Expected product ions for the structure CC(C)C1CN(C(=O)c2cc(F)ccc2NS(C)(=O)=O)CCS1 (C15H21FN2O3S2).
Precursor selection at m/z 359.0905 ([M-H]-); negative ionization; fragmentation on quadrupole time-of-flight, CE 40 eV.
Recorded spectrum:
<mass_to_charge>110.042 161.052 163.031 177.046 179.063 188.019 203.099 213.998 221.110 257.041 299.088</mass_to_charge>
<height>13 4 6 2 85 2 3 6 100 16 20</height>
<ion>"C6H5FN-" "C9H6FN2-" "C8H4FN2O-" "" "C9H8FN2O-" "C7H7FNO2S-" "C12H12FN2-" "C8H5FNO3S-" "C12H14FN2O-" "C10H10FN2O3S-" "C13H16FN2O3S-"</ion>
